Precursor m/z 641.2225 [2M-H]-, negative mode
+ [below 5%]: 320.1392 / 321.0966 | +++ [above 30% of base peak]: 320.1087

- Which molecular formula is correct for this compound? C15H19N3O3S
- Which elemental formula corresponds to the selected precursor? C30H37N6O6S2-
- Instrument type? Bruker timsTOF Pro 2
- Which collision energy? 20 eV
- Collision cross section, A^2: 252.6
